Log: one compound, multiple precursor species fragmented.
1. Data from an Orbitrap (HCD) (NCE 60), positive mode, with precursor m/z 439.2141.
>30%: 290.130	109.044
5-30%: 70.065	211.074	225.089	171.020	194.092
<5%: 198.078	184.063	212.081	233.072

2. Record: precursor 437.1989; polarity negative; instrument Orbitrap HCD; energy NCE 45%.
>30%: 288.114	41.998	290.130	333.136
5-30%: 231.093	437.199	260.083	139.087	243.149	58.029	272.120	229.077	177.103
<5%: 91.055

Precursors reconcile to 438.2068 from 439.2141 as [M+H]+; 438.2062 from 437.1989 as [M-H]-.
Q: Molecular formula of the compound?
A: C24H27FN4O3
Q: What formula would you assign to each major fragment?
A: from the [M+H]+ precursor, 290.130 C15H17FN3O2+, 194.092 C9H12N3O2+, 109.044 C7H6F+, 70.065 C4H8N+
Q: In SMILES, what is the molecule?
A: O=C(CN1CCC2(CC1)NC(=O)N(Cc1ccc(F)cc1)C2=O)NCCc1ccccc1
